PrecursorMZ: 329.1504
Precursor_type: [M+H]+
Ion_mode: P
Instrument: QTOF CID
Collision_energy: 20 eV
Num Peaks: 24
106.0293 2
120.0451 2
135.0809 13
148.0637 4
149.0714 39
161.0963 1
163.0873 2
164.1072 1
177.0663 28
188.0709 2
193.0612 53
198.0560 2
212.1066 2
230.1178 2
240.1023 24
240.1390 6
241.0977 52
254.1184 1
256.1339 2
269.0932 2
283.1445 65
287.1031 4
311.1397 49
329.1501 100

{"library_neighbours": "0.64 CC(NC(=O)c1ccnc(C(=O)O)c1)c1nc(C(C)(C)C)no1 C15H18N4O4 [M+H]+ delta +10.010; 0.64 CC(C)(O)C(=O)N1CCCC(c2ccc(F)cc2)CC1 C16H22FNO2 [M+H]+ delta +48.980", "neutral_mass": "328.1423", "formula": "C18H20N2O4", "fragments": "283.1445 C17H19N2O2+; 241.0977 C14H13N2O2+; 193.0612 C9H9N2O3+", "neutral_losses": "CH2O2 (formic acid (or H2O + CO)) to 283.1445", "rdbe": "10", "smiles": "CC(C)c1ccccc1OCCNC(=O)c1ccc(C(=O)O)nc1"}
